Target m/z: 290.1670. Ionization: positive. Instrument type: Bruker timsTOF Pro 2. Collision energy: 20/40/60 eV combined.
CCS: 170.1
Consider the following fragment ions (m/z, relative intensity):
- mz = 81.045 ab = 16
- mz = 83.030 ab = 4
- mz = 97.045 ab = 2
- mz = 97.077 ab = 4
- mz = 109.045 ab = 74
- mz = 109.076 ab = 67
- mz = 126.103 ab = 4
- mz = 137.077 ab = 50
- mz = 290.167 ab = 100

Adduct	[M+H]+
Formula	C16H20FN3O
Smiles	CCn1ccnc1CNC(=O)C(C)(C)c1ccc(F)cc1
